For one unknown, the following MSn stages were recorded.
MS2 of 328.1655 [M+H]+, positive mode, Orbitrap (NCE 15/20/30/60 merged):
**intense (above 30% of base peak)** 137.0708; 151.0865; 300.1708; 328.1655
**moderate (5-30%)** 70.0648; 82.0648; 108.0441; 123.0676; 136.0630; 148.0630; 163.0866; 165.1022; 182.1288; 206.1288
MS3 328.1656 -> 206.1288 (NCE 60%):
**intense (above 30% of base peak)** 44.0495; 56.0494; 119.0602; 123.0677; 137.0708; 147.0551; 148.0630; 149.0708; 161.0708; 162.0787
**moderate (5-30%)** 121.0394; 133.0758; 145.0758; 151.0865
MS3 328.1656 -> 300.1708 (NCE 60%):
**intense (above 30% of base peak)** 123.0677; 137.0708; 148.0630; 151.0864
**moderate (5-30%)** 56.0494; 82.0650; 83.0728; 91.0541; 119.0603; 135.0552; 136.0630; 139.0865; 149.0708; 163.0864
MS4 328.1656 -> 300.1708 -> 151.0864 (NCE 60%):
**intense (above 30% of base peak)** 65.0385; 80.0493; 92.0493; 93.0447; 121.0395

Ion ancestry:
C18H22N3O3+ -(C7H6O2)-> C11H16N3O+
C18H22N3O3+ -(CO)-> C17H22N3O2+ -(C9H11NO)-> C8H11N2O+
1. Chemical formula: C18H21N3O3
2. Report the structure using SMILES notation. C1CN(c2ccnc(OC)c2)C(=O)CN1CCOc1ccccc1
